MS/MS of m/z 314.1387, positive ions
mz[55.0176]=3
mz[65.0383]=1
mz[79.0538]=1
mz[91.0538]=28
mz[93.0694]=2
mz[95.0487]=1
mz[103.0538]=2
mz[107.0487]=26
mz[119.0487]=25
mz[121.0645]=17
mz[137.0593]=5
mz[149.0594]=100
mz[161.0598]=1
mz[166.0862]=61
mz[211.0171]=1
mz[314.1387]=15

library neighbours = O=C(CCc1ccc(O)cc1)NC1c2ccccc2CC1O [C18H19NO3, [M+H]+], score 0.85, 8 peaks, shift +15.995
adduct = [M+H]+
neutral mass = 313.1314
formula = C18H19NO4
smiles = c1cc2c(cc1CCNC(=O)c1ccccc1CCO)OCO2
instrument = Orbitrap ID-X
collision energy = stepped or merged NCE 20/30/60
